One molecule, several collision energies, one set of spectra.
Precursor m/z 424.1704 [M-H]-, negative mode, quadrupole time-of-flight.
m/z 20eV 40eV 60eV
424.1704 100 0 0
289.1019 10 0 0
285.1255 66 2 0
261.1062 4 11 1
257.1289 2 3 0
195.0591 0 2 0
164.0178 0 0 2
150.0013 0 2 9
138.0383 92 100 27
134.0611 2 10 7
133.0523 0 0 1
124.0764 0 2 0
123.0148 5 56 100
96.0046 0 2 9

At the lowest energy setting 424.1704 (C23H26N3O3S-) is the base peak; at the highest, 123.0148 (C6H5NS-) is.
Based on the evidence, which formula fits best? C23H27N3O3S
Structure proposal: CSc1cccc(NC(=O)CN2CCCCC2C(=O)Nc2ccc3c(c2)CCO3)c1
Structure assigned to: N-(2,3-dihydro-1-benzofuran-5-yl)-1-({[3-(methylsulfanyl)phenyl]carbamoyl}methyl)piperidine-2-carboxamide
